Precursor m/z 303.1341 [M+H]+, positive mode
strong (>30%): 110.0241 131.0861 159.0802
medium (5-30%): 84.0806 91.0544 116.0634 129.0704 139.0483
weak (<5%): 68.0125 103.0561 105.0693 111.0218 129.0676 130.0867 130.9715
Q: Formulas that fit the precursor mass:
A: C16H18N2O4 (+0.6 ppm), C11H21F3N2O2S (-2.5 ppm), C13H25ClF2OS (-4.8 ppm); 41 CHNOPSFCl formulas within 10 ppm
Q: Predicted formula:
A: C16H18N2O4
Q: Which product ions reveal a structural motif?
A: 91.0544 = benzyl/tropylium
Q: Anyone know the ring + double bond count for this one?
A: 9
Q: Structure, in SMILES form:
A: Cc1cccc(CC(CNC(=O)c2ncoc2C)C(=O)O)c1
Q: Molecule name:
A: 3-[(5-methyl-1,3-oxazol-4-yl)formamido]-2-[(3-methylphenyl)methyl]propanoic acid
Q: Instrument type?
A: Bruker timsTOF Pro 2
Q: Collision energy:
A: 40 eV
Q: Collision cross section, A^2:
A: 166.5
